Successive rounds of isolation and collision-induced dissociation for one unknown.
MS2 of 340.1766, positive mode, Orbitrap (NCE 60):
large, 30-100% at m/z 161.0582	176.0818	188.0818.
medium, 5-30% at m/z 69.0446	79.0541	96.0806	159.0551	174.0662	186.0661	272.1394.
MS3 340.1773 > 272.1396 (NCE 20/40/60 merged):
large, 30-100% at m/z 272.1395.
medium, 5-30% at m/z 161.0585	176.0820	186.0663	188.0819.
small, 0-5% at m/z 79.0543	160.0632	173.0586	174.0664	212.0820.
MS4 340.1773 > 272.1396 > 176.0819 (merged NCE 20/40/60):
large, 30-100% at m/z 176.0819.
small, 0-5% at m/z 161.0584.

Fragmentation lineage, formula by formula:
C18H22N5O2+ -(C3H4N2)-> C15H18N3O2+ -(C6H8O)-> C9H10N3O+
{"adduct": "[M+H]+", "formula": "C18H21N5O2", "smiles": "COc1cccc2c(NC3CC(Cn4ccnc4)CC3O)ncnc12"}
